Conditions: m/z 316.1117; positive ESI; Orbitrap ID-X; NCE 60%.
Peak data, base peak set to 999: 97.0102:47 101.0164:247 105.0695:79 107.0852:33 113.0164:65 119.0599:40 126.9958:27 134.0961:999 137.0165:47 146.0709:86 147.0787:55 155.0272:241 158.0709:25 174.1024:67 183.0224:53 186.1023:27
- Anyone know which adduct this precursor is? [M+H]+
- Elemental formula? C16H17N3O2S
- What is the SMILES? O=C(Nc1nccs1)C1CC(=O)N(c2ccc(C)cc2C)C1
- Annotated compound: 1-(2,4-dimethylphenyl)-5-oxo-N-(1,3-thiazol-2-yl)pyrrolidine-3-carboxamide
